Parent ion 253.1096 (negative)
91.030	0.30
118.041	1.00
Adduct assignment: [M-H]-. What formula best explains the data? C14H14N4O. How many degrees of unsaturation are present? 10. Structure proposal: N(Cc1c(C)cc(C)[nH]c1=O)c1ccc(C#N)cn1. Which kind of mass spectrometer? Bruker timsTOF Pro 2. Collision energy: 40 eV. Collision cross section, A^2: 161.9.
